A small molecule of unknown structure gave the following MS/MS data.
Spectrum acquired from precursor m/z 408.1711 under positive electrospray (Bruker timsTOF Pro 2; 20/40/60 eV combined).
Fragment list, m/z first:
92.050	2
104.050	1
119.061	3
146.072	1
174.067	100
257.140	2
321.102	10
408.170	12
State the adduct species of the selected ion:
[M+H]+
Formula:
C18H25N5O4S
Suggested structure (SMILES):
Cn1ncc(C(=O)N2CCCC(S(=O)(=O)N3CCOCC3)C2)c1-n1cccc1
What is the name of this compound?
4-({1-[1-methyl-5-(1H-pyrrol-1-yl)-1H-pyrazole-4-carbonyl]piperidin-3-yl}sulfonyl)morpholine
